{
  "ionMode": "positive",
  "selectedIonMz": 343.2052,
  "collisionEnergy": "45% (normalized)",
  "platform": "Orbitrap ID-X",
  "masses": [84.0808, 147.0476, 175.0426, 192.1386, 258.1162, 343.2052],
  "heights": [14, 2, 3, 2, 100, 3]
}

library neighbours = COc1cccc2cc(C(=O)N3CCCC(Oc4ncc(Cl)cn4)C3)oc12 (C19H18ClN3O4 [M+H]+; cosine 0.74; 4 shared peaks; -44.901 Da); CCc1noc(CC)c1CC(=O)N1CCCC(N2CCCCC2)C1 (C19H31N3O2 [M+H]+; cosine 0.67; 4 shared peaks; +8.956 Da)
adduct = [M+H]+
candidate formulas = C17H30N2O3S (+0.6 ppm), C15H32FO5P (+2.3 ppm), C14H31FN2O4S (-2.7 ppm); 18 CHNOPSFCl formulas within 5 ppm
formula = C17H30N2O3S
precursor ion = C17H31N2O3S+
diagnostic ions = 84.0808 = tetrahydropyridinium (piperidine type)
rdbe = 4
smiles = C1CCN(CC2CCCN2C(=O)CC2CCCS(=O)(=O)C2)CC1
